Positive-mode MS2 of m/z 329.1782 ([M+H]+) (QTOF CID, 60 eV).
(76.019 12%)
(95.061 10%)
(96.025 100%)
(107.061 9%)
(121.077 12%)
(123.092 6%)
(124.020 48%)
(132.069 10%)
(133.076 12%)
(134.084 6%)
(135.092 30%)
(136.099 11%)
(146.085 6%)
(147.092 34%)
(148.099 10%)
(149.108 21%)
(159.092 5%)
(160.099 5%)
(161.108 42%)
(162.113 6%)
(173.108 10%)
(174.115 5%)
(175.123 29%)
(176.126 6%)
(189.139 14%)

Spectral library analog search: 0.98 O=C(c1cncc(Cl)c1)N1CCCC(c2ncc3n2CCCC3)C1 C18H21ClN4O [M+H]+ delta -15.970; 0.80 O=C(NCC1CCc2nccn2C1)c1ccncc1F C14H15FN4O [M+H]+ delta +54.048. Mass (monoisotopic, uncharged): 328.1699. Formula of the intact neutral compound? C18H21FN4O. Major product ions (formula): 189.139 C12H17N2+, 175.123 C11H15N2+, 149.108 C9H13N2+, 147.092 C9H11N2+, 135.092 C8H11N2+, 133.076 C8H9N2+, 124.020 C6H3FNO+, 96.025 C5H3FN+. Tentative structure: n12c(cnc1C1CCCN(C(=O)c3cncc(F)c3)C1)CCCC2.
